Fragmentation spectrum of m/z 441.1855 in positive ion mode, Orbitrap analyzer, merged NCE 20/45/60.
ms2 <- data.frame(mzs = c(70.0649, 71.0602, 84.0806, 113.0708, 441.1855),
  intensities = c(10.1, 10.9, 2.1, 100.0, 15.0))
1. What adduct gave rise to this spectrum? [M+H]+
2. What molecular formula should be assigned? C24H26ClFN4O
3. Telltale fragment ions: 84.0806 = tetrahydropyridinium (piperidine type)
4. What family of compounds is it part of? Pyrroles / Substituted pyrroles
5. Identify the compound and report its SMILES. O=C1NCCN1CCN1CCC(c2cn(-c3ccc(F)cc3)c3ccc(Cl)cc23)CC1
6. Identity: Sertindole
